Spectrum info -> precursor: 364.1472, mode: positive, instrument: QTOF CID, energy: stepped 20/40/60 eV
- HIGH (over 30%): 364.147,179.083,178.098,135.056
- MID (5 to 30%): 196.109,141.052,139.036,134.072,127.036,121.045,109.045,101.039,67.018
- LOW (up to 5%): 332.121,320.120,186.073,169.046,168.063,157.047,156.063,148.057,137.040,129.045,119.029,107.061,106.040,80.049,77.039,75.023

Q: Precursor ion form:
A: [M+H]+
Q: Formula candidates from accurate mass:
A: C11H19F2N9OS (-0.6 ppm), C18H19F2N3O3 (+1.3 ppm), C12H22ClN7O4 (-6.2 ppm), C17H27Cl2NO3 (+8.6 ppm); 84 CHNOPSFCl formulas within 10 ppm
Q: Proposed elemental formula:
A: C18H19F2N3O3
Q: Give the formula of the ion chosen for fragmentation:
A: C18H20F2N3O3+
Q: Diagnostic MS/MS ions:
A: 109.045 = fluorobenzyl; 77.039 = phenyl
Q: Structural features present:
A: amide, benzene ring, pyrazole, aryl fluoride
Q: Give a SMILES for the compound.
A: CC1Cc2c(C(=O)NC3(c4c(F)cccc4F)COC3)n[nH]c2C(C)O1
